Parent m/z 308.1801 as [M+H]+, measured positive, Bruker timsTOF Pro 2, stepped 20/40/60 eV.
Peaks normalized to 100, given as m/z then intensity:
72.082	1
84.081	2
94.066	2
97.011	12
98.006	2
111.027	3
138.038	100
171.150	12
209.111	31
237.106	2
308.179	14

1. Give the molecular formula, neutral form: C16H25N3OS
2. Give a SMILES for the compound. CC(C)C(NCc1nc2c(s1)CCC2)C(=O)N1CCCC1
